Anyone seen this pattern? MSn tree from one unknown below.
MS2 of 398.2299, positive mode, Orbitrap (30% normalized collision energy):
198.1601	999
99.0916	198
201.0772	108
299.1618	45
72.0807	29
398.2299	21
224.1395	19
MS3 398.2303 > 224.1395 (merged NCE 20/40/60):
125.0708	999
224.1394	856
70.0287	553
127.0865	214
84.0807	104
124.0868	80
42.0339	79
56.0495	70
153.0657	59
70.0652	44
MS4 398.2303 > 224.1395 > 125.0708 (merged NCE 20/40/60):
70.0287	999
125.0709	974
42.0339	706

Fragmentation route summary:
C20H28N7O2+ -(C9H10N4)-> C11H18N3O2+ -(C5H9NO)-> C6H9N2O+
Adduct: [M+H]+
Formula: C20H27N7O2
Smiles: O=C(CN1CCN(C(=O)NCc2cccnc2-n2ccnc2)CC1)N1CCCC1
